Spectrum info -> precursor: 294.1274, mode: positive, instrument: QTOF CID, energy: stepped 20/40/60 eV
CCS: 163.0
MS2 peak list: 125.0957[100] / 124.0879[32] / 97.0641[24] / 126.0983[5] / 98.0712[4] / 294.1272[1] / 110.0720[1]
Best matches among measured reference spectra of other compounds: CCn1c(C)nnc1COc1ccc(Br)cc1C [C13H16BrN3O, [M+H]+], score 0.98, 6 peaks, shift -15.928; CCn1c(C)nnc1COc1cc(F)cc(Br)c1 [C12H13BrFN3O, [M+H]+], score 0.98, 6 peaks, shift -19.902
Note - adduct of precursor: [M+H]+
Formula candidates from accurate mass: C14H19N3O2S (+1.1 ppm), C15H20NO3P (+7.0 ppm), C16H17F2NO2 (-8.9 ppm), C11H21Cl2N5 (+9.3 ppm); 28 CHNOPSFCl formulas within 10 ppm
Which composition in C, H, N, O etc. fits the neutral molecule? C14H19N3O2S
Groups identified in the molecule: methoxy, benzene ring
Structure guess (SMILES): S(=O)(Cc1nnc(C)n1CC)c1ccc(COC)cc1
Title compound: 4-ethyl-3-{[4-(methoxymethyl)benzenesulfinyl]methyl}-5-methyl-4H-1,2,4-triazole
